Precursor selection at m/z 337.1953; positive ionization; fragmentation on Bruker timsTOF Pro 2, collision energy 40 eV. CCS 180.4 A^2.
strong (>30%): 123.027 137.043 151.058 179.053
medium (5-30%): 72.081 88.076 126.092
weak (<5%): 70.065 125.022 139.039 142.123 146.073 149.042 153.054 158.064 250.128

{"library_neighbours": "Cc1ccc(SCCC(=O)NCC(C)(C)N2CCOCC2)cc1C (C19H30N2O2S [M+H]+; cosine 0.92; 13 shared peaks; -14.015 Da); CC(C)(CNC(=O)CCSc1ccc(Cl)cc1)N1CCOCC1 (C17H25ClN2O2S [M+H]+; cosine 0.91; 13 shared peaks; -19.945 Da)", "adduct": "[M+H]+", "neutral_mass": "336.1871", "formula": "C18H28N2O2S", "rdbe": "6", "groups": "amide, tertiary amine, thioether, benzene ring, morpholine", "name": "N-[2-methyl-2-(morpholin-4-yl)propyl]-3-[(4-methylphenyl)sulfanyl]propanamide", "smiles": "Cc1ccc(SCCC(=O)NCC(C)(C)N2CCOCC2)cc1"}
